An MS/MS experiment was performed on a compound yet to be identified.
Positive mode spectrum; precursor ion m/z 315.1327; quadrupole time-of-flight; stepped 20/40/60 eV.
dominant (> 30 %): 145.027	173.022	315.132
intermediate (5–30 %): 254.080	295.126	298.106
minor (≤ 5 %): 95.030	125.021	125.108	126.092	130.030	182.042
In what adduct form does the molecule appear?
[M+H]+
Formula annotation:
C15H17F3N2O2
Groups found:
amide, benzene ring, piperidine, trifluoromethyl
Give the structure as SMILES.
NC(=O)CC1CCN(C(=O)c2ccccc2C(F)(F)F)CC1
